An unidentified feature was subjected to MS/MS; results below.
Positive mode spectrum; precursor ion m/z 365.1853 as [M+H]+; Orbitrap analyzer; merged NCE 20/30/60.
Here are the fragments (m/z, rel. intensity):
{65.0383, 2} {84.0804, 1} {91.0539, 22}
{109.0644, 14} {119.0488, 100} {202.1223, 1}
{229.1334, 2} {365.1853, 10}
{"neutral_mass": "364.1787", "fragments": "119.0488 C8H7O+, 109.0644 C7H9O+, 91.0539 C7H7+", "formula": "C22H24N2O3", "smiles": "Cc1ccc(C(=O)N2CCC(NC(=O)C3Cc4ccccc4O3)CC2)cc1"}
